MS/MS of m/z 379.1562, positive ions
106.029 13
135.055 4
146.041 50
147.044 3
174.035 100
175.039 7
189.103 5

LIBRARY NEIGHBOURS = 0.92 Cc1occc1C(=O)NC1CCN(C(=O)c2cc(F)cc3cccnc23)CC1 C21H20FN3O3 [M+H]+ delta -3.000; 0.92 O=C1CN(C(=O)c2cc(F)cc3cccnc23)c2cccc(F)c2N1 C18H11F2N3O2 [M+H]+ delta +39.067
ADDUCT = [M+H]+
CANDIDATE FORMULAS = C21H19FN4O2 (-0.7 ppm), C19H18F4N4 (+5.7 ppm), C15H26N2O7S (+7.5 ppm), C14H28F2O7S (-9.1 ppm), C18H31ClO2S2 (+9.3 ppm); 113 CHNOPSFCl formulas within 10 ppm
FORMULA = C21H19FN4O2
RDBE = 14
SMILES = O=C(NC1CCN(C(=O)c2ccncc2)CC1)c1cnc2ccc(F)cc2c1
INSTRUMENT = Bruker timsTOF Pro 2
COLLISION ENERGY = 40 eV
CCS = 193.6
